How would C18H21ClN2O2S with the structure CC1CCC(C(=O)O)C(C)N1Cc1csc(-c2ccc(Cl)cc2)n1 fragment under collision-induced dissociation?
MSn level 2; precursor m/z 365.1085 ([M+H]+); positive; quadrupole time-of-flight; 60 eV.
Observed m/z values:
(70.997 470) (110.097 24) (111.001 31) (137.016 30) (138.011 999) (146.019 55) (164.027 23) (170.117 23) (173.030 45) (180.988 87) (207.999 522)
CCS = 185.5
